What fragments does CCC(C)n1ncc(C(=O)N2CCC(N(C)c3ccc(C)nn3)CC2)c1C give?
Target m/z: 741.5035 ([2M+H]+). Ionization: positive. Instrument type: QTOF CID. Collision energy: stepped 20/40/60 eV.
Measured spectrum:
m/z 371.256 100 C20H31N6O+, 233.142 3 C12H17N4O+, 165.103 31 C9H13N2O+, 109.041 2 C5H5N2O+.
